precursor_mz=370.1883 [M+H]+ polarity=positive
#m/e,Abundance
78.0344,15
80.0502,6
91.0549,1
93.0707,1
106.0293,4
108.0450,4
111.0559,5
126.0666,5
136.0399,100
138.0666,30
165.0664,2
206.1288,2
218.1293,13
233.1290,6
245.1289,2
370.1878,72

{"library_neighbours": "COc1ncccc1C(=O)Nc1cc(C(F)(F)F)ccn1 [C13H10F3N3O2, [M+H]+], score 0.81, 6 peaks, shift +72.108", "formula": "C19H23N5O3", "precursor_ion": "C19H24N5O3+", "fragments": "138.0666 C6H8N3O+; 136.0399 C7H6NO2+; 78.0344 C5H4N+", "smiles": "COc1ncccc1C(=O)NC1CC12CCN(c1nccn(C)c1=O)CC2", "instrument": "Bruker timsTOF Pro 2", "collision_energy": "20/40/60 eV combined", "ccs": "184.1"}
